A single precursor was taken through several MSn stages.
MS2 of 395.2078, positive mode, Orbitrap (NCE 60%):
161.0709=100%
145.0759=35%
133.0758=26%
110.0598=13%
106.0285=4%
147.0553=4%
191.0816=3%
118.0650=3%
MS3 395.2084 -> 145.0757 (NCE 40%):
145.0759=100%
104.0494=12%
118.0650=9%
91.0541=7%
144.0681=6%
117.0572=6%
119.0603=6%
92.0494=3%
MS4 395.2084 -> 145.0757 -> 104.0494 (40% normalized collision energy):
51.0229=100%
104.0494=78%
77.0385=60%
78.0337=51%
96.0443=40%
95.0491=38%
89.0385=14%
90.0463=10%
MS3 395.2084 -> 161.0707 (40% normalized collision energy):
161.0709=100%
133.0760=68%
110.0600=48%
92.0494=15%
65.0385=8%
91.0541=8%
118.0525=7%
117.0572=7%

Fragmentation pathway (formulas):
C22H27N4O3+ -(C13H18N2O3)-> C9H9N2+ -(C2H3N)-> C7H6N+
C22H27N4O3+ -(C13H18N2O2)-> C9H9N2O+
Question: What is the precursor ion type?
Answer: [M+H]+
Question: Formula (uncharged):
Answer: C22H26N4O3
Question: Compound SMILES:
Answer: Cc1ccc(N2CCCC(NC(=O)c3cccnc3N3CCOCC3)C2=O)cc1
